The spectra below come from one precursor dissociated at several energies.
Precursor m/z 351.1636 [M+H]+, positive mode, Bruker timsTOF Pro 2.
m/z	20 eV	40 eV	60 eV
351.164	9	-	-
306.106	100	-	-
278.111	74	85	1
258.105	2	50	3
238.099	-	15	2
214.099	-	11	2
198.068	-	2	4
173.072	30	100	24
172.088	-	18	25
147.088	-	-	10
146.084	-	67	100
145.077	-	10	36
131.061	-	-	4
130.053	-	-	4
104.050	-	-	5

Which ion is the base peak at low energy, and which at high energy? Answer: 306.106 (C15H14F2N3O2+) and 146.084 (C6H11FN2O+), respectively.
1. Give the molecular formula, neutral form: C17H20F2N4O2
2. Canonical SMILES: Cc1nc2cc(C(=O)NC3(C(=O)N(C)C)CC(F)(F)C3)ccc2n1C
3. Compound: N-[1-(dimethylcarbamoyl)-3,3-difluorocyclobutyl]-1,2-dimethyl-1H-1,3-benzodiazole-5-carboxamide
